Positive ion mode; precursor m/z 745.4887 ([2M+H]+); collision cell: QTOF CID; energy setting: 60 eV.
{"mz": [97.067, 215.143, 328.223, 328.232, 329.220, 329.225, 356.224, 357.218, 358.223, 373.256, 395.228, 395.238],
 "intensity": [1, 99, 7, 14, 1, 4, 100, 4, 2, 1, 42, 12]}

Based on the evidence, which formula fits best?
C22H32N2O3
Any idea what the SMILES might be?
CC1(C)CCC(C)(C)c2cc(C(=O)NCC3(C(N)=O)CCOCC3)ccc21
